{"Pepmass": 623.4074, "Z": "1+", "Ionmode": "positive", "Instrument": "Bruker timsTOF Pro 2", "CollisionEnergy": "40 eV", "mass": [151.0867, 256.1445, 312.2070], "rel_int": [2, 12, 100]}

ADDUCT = [2M+H]+
FORMULA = C19H25N3O
PRECURSOR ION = C38H51N6O2+
FRAGMENTS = 312.2070 C19H26N3O+, 256.1445 C15H18N3O+
GROUPS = amide, benzene ring, piperidine, pyrazole
SMILES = CC(C)(C)n1cc(C(=O)N2CCC(c3ccccc3)CC2)cn1
